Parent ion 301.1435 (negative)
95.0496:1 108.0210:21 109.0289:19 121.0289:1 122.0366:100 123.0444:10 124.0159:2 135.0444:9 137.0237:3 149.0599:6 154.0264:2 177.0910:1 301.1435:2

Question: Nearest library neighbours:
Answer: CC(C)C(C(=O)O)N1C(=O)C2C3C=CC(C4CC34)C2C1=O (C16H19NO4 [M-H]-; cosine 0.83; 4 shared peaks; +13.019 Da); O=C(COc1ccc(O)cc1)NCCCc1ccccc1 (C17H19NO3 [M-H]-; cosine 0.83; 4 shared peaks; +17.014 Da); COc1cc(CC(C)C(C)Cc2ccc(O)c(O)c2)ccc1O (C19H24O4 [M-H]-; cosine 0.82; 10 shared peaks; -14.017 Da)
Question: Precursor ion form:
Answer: [M-H]-
Question: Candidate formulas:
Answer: C13H23ClN4O2 (-0.6 ppm), C18H22O4 (-3.4 ppm), C10H24ClFN4O3 (-4.4 ppm); 13 CHNOPSFCl formulas within 5 ppm
Question: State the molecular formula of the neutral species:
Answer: C18H22O4
Question: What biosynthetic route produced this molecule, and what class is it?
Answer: Shikimates and Phenylpropanoids > Lignans > Dibenzylbutane lignans
Question: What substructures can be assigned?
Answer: phenol; benzene ring
Question: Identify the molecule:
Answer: Masoprocol
Question: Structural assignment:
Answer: CC(Cc1ccc(O)c(O)c1)C(C)Cc1ccc(O)c(O)c1
Question: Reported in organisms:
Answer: Schisandra chinensis, Larrea tridentata, Larrea divaricata, among others
Question: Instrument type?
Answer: Orbitrap ID-X
Question: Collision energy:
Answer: NCE 60%
